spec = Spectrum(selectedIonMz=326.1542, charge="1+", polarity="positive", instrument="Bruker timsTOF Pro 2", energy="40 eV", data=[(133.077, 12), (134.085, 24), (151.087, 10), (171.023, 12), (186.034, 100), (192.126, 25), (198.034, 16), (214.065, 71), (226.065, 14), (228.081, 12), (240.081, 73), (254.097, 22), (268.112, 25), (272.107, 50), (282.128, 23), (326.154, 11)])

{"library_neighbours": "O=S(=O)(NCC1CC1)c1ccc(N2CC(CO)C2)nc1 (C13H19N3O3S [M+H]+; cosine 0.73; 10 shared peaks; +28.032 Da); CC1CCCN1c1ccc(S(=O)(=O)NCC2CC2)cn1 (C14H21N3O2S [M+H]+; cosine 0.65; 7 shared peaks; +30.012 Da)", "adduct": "[M+H]+", "formula": "C15H23N3O3S", "smiles": "CC1CN(c2ccc(S(=O)(=O)NCC3CC3)cn2)CCCO1"}
